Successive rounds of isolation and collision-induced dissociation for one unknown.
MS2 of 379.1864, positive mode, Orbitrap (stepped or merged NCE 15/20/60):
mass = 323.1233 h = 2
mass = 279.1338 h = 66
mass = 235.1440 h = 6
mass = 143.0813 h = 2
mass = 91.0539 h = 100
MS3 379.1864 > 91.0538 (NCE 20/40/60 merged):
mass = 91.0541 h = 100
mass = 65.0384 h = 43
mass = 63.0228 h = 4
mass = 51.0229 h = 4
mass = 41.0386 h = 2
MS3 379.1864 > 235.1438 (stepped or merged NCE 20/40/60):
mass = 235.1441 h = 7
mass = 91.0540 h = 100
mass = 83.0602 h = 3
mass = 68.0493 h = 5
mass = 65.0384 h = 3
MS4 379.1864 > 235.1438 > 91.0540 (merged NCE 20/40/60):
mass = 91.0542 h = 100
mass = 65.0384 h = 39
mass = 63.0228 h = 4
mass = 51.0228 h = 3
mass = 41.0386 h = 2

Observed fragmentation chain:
C19H27N2O6+ -(C12H20N2O6)-> C7H7+
C19H27N2O6+ -(C6H8O4)-> C13H19N2O2+ -(C6H12N2O2)-> C7H7+
{"adduct": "[M+H]+", "formula": "C19H26N2O6", "smiles": "COC(=O)C1CC(NC(=O)OC(C)(C)C)CN1C(=O)OCc1ccccc1"}
